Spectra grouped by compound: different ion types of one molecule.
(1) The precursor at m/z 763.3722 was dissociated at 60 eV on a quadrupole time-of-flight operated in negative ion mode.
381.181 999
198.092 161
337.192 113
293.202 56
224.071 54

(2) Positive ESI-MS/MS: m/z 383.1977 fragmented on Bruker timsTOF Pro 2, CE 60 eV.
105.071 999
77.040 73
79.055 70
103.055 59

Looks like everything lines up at 382.1897 from 763.3722 as [2M-H]-; 382.1904 from 383.1977 as [M+H]+ neutral.
{"formula": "C22H26N2O4", "fragments": "from the [2M-H]- precursor, 381.181 C22H25N2O4-; 337.192 C21H25N2O2-; 293.202 C20H25N2-; 224.071 C14H10NO2-; 198.092 C13H12NO-", "smiles": "C1CCN(C(=O)c2cccn(Cc3cccc(C)c3)c2=O)C(CCC(=O)O)C1"}
